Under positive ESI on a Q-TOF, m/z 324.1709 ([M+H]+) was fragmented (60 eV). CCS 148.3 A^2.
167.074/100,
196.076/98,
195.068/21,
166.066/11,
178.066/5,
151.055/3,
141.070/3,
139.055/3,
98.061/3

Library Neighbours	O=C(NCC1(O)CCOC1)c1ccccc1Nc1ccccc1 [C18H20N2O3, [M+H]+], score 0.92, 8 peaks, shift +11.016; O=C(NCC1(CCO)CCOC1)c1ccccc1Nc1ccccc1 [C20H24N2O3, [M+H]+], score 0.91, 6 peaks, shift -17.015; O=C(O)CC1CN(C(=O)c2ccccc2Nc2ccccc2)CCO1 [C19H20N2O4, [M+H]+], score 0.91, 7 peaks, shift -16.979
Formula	C19H21N3O2
Fragments	196.076 C13H10NO+; 195.068 C13H9NO+; 178.066 C13H8N+; 167.074 C12H9N+; 166.066 C12H8N+; 151.055 C12H7+
Smiles	O=C(NC1COC2(CNC2)C1)c1ccccc1Nc1ccccc1
Name	N-{5-oxa-2-azaspiro[3.4]octan-7-yl}-2-(phenylamino)benzamide
